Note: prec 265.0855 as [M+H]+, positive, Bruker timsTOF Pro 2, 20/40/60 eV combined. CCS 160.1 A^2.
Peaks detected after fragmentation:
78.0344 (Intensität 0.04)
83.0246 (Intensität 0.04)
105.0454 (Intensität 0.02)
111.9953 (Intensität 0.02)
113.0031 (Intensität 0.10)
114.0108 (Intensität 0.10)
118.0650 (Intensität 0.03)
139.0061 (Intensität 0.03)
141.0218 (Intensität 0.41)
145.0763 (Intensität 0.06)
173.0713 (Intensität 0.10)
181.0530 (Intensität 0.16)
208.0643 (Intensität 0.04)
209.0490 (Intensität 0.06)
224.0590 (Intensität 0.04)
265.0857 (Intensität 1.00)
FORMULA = C12H13ClN4O
NAME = 3-chloro-4-[3-(3-methyl-1,2,4-oxadiazol-5-yl)pyrrolidin-1-yl]pyridine
SMILES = Cc1noc(C2CCN(c3ccncc3Cl)C2)n1
